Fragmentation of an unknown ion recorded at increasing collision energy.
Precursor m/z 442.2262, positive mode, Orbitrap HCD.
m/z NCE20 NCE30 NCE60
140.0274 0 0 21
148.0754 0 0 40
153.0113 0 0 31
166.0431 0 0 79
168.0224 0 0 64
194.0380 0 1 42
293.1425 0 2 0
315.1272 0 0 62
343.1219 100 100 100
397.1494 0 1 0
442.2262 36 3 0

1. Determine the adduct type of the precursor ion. [M+H]+
2. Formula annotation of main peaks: 343.1219 C17H19N4O2S+; 315.1272 C16H19N4OS+; 194.0380 C8H8N3OS+; 168.0224 C6H6N3OS+; 166.0431 C7H8N3S+; 153.0113 C6H5N2OS+; 148.0754 C9H10NO+; 140.0274 C5H6N3S+
3. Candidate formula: C23H31N5O2S
4. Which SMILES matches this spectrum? COc1ccccc1N1CCN(c2cc(SCC(=O)NC3CCCCC3)ncn2)CC1
5. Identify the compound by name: N-CYCLOHEXYL-2-({6-[4-(2-METHOXYPHENYL)PIPERAZIN-1-YL]PYRIMIDIN-4-YL}SULFANYL)ACETAMIDE
